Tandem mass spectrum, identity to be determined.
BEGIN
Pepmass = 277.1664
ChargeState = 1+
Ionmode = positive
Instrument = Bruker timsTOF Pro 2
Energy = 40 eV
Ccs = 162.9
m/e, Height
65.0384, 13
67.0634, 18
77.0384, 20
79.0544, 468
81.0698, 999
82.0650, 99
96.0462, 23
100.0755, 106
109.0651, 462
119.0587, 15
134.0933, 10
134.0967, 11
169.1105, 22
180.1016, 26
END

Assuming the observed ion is [M+H-CH3OH]+, M is 277.1664 + 31.0189 = 308.1853 Da.
10 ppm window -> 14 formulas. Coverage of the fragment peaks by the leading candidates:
C15H24N4O3 +1.6 ppm, 99%
C12H25FN4O4 -2.1 ppm, 96%
C13H29N2O4P -3.8 ppm, 96%
C9H25N8O2P +5.0 ppm, 98%
Record: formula C15H24N4O3; mass accuracy +1.6 ppm; RDBE 6; chosen by fragment support.
Explaining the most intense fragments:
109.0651 C7H9O+, loss of C7H12N4O
100.0755 C5H10NO+, loss of C9H11N3O
82.0650 C5H8N+, loss of C9H13N3O2
81.0698 C6H9+, loss of C8H12N4O2
79.0544 C6H7+, loss of C8H14N4O2
These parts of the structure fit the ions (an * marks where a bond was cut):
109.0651 *C(=O)C1(*)CCCCC1
100.0755 *CC1(O)CCN(*)C1
81.0698 *C1(*)CCCCC1
79.0544 *C1(*)CCCCC1
The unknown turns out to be 1-(1-methoxycyclohexanecarbonyl)-3-[(1H-1,2,3-triazol-1-yl)methyl]pyrrolidin-3-ol; its formula is C15H24N4O3 and its SMILES is COC1(C(=O)N2CCC(O)(Cn3ccnn3)C2)CCCCC1.
